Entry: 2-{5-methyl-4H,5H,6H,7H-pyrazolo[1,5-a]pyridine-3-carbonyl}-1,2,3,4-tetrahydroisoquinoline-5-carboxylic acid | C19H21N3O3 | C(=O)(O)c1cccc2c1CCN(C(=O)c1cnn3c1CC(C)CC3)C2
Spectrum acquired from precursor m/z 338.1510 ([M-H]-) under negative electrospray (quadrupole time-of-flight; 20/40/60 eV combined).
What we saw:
(130.066 4),(133.078 13),(135.093 35),(158.062 2),(240.115 4),(294.161 64),(338.151 100)
